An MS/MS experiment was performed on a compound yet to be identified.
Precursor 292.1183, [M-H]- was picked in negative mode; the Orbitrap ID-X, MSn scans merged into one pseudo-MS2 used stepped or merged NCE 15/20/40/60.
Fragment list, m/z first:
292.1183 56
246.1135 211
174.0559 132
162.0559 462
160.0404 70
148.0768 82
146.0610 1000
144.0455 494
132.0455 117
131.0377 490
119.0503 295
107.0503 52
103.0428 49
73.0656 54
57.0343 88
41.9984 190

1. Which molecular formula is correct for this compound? C15H19NO5
2. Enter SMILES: CC(C)(C)OC(=O)N1CCc2cc(O)ccc2C1C(=O)O
